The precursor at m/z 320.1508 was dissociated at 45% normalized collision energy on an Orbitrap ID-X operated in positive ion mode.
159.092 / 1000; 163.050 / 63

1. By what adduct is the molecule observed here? [M+H]+
2. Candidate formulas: C10H19ClFN9 (-0.2 ppm), C18H17N5O (+0.7 ppm), C14H22FNO6 (+1.3 ppm), C15H26FNOS2 (-1.4 ppm), C11H23F2NO7 (-2.3 ppm); 18 CHNOPSFCl formulas within 5 ppm
3. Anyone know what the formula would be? C18H17N5O
4. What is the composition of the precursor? C18H18N5O+
5. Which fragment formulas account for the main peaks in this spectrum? 159.092 C10H11N2+
6. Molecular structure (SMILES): Cn1c(CCNC(=O)c2cn3ccccc3n2)nc2ccccc21
7. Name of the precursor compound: N-[2-(1-METHYL-1H-1,3-BENZODIAZOL-2-YL)ETHYL]IMIDAZO[1,2-A]PYRIDINE-2-CARBOXAMIDE
